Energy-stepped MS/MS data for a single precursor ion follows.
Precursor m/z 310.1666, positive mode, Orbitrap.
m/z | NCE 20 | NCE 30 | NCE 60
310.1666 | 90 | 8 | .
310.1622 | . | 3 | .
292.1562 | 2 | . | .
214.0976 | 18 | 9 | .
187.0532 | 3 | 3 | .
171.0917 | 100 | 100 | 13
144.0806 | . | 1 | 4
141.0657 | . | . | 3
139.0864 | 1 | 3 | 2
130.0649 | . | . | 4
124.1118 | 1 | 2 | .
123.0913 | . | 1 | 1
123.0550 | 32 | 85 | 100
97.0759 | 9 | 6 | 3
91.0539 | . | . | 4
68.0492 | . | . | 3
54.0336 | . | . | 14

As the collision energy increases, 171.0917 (C11H11N2+) gives way to 123.0550 (C6H7N2O+) as the dominant ion.
- Ionized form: [M+H]+
- For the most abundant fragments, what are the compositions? 214.0976 C12H12N3O+, 171.0917 C11H11N2+, 123.0550 C6H7N2O+, 54.0336 C3H4N+
- What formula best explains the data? C17H19N5O
- Give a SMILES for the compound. Cc1cc(C(=O)NCCc2ccn(-c3ccccc3)n2)n(C)n1
